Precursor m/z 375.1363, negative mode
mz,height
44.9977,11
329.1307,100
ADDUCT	[M+HCOO]-
FORMULA	C18H19FN2O3
NEUTRAL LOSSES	CH2O2 (formic acid from the adduct) to 329.1307
GROUPS	amide, alcohol, benzene ring, pyridine, aryl fluoride
SMILES	O=C(NCC(CO)Cc1cccnc1)C1Cc2cc(F)ccc2O1
INSTRUMENT	Orbitrap ID-X
COLLISION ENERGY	NCE 15%
